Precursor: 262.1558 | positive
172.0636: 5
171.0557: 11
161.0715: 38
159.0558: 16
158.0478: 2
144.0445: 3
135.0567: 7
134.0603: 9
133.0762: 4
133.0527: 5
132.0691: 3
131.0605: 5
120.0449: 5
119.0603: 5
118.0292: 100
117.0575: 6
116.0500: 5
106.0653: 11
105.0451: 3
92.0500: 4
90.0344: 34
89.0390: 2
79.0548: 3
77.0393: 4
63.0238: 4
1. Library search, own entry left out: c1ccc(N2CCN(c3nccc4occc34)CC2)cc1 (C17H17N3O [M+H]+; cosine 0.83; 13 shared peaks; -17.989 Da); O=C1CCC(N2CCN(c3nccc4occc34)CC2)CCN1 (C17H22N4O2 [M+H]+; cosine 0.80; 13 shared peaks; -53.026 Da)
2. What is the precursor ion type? [M+H]+
3. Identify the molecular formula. C14H19N3O2
4. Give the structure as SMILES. OCCCN1CCN(c2nccc3occc23)CC1
5. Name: 3-(4-{furo[3,2-c]pyridin-4-yl}piperazin-1-yl)propan-1-ol
6. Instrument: Bruker timsTOF Pro 2
7. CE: 60 eV
8. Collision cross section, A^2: 159.8
